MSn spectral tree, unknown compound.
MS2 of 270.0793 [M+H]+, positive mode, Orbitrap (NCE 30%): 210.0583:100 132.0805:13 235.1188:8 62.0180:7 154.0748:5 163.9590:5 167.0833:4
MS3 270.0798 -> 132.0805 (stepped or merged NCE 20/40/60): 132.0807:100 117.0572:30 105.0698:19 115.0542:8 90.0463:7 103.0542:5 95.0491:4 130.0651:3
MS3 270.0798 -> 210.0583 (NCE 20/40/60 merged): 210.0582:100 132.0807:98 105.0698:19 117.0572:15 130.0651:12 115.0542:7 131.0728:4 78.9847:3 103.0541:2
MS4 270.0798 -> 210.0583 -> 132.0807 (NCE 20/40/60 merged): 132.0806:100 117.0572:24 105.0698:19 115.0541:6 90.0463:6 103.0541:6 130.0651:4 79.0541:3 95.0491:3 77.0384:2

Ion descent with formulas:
C12H16NO4S+ -(C3H6O4S)-> C9H10N+
C12H16NO4S+ -(C2H4O2)-> C10H12NO2S+ -(CH2O2S)-> C9H10N+
1. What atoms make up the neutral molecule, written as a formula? C12H15NO4S
2. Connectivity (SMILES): CS(=O)(=O)N1CCc2ccccc2C1CC(=O)O
